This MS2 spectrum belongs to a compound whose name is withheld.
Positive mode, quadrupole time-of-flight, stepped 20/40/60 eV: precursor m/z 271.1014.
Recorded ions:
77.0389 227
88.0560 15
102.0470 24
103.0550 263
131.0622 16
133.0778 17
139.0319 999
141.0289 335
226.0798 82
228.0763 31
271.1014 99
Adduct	[M+H]+
Neutral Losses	CH3NO (formamide (or NH3 + CO)) to 226.0798
Formula	C13H16ClFN2O
Name	(2S,4R)-1-[(3-chloro-4-methylphenyl)methyl]-4-fluoropyrrolidine-2-carboxamide
Smiles	Cc1ccc(CN2CC(F)CC2C(N)=O)cc1Cl
